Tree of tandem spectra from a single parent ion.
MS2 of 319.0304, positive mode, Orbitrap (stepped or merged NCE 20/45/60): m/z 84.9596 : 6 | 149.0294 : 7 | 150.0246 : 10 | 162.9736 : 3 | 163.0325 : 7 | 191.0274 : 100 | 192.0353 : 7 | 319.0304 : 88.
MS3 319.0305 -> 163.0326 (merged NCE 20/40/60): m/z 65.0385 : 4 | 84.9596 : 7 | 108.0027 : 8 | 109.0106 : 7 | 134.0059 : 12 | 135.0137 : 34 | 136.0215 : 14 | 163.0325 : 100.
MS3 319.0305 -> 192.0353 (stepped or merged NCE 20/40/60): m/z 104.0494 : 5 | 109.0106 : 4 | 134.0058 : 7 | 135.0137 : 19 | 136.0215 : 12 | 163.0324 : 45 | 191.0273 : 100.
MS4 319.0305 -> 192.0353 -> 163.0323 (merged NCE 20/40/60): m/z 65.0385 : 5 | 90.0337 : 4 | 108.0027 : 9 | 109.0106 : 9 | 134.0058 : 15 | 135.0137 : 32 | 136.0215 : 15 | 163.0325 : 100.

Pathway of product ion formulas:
C15H12ClN2O2S+ -(C7H5ClO2)-> C8H7N2S+
C15H12ClN2O2S+ -(C6H4ClO)-> C9H8N2OS+ -(CHO)-> C8H7N2S+
What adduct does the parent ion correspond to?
[M+H]+
Give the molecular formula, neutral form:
C15H11ClN2O2S
Report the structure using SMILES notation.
c1(OCC(=O)Nc2ccc3ncsc3c2)ccc(Cl)cc1
